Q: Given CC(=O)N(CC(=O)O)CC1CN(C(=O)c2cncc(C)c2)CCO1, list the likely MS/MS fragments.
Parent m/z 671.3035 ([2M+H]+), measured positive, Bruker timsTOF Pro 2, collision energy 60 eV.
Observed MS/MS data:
strong (>30%): 294.1452 [C14H20N3O4+]
medium (5-30%): 248.1400 [C13H18N3O2+] 336.1551 [C16H22N3O5+] 219.1137 [C12H15N2O2+] 205.0973 [C11H13N2O2+] 120.0446 [C7H6NO+] 114.0558 [C5H8NO2+] 164.0727
weak (<5%): 199.1092 [C9H15N2O3+] 181.0979 [C9H13N2O2+] 193.0971 [C10H13N2O2+] 92.0500 [C6H6N+] 163.0856 [C9H11N2O+]
